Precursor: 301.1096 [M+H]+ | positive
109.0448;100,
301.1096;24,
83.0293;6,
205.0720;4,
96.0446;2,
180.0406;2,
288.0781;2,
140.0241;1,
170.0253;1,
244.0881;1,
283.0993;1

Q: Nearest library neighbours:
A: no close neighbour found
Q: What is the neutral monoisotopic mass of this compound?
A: 300.1023
Q: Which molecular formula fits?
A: C15H13FN4O2
Q: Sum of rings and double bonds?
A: 11
Q: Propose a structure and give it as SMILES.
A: c1(C(=O)N(C)Cc2ccccc2F)cccn2c(=O)[nH]nc12
Q: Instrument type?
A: Orbitrap ID-X
Q: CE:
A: stepped or merged NCE 20/30/60
